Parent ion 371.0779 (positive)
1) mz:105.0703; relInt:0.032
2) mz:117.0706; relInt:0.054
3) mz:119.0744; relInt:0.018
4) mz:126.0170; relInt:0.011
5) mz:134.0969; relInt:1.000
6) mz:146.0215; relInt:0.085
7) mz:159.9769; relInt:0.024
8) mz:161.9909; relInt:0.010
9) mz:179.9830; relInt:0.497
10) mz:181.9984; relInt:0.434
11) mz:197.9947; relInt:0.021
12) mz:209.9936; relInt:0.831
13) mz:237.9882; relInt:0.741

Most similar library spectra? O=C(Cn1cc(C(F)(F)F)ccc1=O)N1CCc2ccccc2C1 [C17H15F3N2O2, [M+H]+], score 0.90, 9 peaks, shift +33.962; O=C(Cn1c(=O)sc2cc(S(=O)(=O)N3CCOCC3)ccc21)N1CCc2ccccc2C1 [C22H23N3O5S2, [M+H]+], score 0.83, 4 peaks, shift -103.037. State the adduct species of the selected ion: [M+H]+. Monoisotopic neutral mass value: 370.0696. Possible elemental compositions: C16H19Cl2F3O2 (-2.2 ppm), C17H14ClF3N2O2 (+2.8 ppm), C15H18F4O2S2 (+5.9 ppm), C18H20Cl2O4 (-8.8 ppm); 165 CHNOPSFCl formulas within 10 ppm. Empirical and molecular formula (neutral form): C17H14ClF3N2O2. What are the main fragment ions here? 237.9882 C8H4ClF3NO2+; 209.9936 C7H4ClF3NO+; 181.9984 C6H4ClF3N+; 179.9830 C6H2ClF3N+; 146.0215 C6H3F3N+; 134.0969 C9H12N+; 105.0703 C8H9+. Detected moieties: amide, benzene ring, pyridine, trifluoromethyl, aryl chloride. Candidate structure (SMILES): O=C(Cn1cc(C(F)(F)F)cc(Cl)c1=O)N1CCc2ccccc2C1. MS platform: Bruker timsTOF Pro 2. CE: stepped 20/40/60 eV. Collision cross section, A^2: 180.1.
